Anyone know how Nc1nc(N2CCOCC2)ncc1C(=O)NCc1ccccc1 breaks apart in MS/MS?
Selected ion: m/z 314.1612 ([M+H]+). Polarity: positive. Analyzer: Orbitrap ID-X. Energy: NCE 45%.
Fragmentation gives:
91.054 [14%]
95.024 [3%]
163.061 [6%]
207.088 [100%]
314.161 [11%]
